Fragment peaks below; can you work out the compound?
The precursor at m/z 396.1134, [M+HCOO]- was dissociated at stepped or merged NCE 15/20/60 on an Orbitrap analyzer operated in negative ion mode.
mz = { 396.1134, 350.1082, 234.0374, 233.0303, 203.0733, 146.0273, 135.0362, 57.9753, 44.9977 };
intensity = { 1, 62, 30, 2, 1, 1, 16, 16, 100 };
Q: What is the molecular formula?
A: C15H18FN5O2S
Q: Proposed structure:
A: COCCNC(=O)CSc1nnc2n1CCN2c1ccc(F)cc1
